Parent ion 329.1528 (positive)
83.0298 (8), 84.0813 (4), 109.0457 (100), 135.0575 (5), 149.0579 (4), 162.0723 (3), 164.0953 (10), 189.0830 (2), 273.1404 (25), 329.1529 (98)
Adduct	[M+H]+
Formula	C16H17FN6O
Smiles	Fc1cccc(CN(CC2CCCO2)c2ccc3nnnn3n2)c1
Instrument	Bruker timsTOF Pro 2
Collision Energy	stepped 20/40/60 eV
Ccs	179.6
